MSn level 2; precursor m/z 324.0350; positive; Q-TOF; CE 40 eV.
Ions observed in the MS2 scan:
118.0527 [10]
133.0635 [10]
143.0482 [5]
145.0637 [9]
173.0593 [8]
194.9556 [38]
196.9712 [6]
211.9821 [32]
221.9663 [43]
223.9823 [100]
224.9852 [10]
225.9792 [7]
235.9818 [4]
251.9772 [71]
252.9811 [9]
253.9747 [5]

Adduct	[M+H]+
Formula	C13H14BrN3O2
Smiles	C1CC1COCC(=O)Nc1cc(Br)c2cc[nH]c2n1
Name	N-{4-bromo-1H-pyrrolo[2,3-b]pyridin-6-yl}-2-(cyclopropylmethoxy)acetamide
